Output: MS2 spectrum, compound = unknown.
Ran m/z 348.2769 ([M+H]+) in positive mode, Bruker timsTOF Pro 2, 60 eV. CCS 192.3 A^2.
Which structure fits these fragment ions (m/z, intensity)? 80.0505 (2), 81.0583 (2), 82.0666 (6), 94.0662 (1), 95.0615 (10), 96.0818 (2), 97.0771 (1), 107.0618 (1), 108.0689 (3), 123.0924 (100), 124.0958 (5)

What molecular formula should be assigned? C19H33N5O. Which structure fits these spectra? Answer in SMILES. n1(C)cc(CN2CCC(NC(=O)NC3CCCCC3)CC2)c(CC)n1.
